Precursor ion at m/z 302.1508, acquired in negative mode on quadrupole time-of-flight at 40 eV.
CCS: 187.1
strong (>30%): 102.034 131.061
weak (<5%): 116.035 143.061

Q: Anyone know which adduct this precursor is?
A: [M-H]-
Q: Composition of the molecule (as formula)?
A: C16H21N3O3
Q: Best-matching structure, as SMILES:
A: c1ccc2c(C(=O)N(CC(=O)O)CC(C)(C)C)nn(C)c2c1
